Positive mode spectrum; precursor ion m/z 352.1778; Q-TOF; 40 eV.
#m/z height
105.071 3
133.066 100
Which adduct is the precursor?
[M+H]+
Chemical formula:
C19H21N5O2
Structure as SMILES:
COC1CC(c2nnc3cnccn23)N(Cc2ccc3c(c2)CCO3)C1
